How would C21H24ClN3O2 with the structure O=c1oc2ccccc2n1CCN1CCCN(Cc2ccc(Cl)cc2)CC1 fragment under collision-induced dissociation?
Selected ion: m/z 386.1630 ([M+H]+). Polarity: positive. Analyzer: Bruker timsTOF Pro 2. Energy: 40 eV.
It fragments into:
(98.0844 | 89)
(113.1079 | 114)
(125.0157 | 1000)
(125.1079 | 48)
(162.0556 | 174)
(182.0733 | 33)
(205.0977 | 106)
(217.0973 | 31)
(219.1122 | 72)
(260.1393 | 67)
(386.1626 | 72)
